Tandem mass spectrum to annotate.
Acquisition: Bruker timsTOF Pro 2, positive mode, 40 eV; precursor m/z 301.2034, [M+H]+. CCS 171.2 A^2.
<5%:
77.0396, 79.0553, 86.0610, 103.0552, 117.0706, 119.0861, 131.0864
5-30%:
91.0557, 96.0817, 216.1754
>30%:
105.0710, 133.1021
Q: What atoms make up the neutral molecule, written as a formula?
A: C17H24N4O
Q: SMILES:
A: CCc1ccc(CCN2CCC(O)(Cn3ccnn3)C2)cc1
